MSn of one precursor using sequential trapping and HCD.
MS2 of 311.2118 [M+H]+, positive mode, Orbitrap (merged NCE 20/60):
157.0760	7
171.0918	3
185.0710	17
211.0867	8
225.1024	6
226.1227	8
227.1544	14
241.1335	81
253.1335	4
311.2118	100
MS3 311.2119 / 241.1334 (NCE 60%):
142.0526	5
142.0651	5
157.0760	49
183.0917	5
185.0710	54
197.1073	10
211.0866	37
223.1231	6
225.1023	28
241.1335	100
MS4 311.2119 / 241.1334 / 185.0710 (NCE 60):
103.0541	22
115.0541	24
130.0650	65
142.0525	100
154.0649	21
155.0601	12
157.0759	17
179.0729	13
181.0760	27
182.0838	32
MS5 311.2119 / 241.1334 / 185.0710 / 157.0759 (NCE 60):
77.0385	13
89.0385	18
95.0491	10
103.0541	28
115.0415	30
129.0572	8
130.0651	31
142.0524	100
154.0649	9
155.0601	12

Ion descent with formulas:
C20H27N2O+, minus C5H10 gives C15H17N2O+, minus C4H8 gives C11H9N2O+, minus CO gives C10H9N2+
1. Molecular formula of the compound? C20H26N2O
2. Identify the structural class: Organoheterocyclic compounds > Quinolines and derivatives > Benzoquinolines
3. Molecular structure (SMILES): CCCCCNc1c2c(nc3ccccc13)CC(C)(C)CC2=O
